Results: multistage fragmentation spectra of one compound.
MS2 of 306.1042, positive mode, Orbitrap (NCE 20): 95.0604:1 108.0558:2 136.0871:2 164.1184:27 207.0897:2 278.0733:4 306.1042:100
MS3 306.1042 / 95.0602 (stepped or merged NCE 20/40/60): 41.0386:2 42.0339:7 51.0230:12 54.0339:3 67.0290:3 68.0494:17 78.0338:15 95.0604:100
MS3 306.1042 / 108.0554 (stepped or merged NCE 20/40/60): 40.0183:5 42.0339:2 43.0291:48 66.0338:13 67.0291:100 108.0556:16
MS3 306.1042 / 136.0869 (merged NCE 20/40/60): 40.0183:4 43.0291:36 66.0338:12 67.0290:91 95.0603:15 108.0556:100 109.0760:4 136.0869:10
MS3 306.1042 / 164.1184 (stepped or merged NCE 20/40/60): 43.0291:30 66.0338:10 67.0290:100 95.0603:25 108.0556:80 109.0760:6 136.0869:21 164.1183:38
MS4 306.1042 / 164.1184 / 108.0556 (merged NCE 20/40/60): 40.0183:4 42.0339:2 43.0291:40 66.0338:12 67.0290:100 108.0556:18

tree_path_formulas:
C11H21N3O3PS+, minus C6H14NO3PS gives C5H7N2+
C11H21N3O3PS+, minus C4H11O3PS gives C7H10N3+
C11H21N3O3PS+, minus C2H7O3PS gives C9H14N3+, minus C4H8 gives C5H6N3+
Adduct	[M+H]+
Formula	C11H20N3O3PS
Class	Organic acids and derivatives > Organic thiophosphoric acids and derivatives > Thiophosphoric acid esters
Smiles	CCN(CC)c1nc(C)cc(OP(=S)(OC)OC)n1
Name	Pirimiphos-methyl
